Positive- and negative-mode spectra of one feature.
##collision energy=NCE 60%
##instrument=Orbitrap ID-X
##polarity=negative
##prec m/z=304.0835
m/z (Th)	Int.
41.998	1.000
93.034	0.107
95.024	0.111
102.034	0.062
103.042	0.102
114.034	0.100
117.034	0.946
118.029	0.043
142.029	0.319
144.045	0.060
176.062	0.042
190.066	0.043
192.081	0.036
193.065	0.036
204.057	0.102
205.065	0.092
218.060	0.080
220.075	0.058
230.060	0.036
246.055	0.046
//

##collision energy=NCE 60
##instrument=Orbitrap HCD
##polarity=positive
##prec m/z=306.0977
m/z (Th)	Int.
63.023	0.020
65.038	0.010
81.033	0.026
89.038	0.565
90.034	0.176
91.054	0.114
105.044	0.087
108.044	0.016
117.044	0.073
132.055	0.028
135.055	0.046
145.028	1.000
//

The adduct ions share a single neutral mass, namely 305.0908 from 304.0835 as [M-H]-, 305.0904 from 306.0977 as [M+H]+.
Q: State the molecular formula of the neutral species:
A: C16H11N5O2
Q: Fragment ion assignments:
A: from the [M+H]+ precursor, 145.028 C9H5O2+, 91.054 C7H7+, 90.034 C6H4N+, 89.038 C7H5+
Q: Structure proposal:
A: O=C(Nc1cccc(-c2nn[nH]n2)c1)c1cc2ccccc2o1
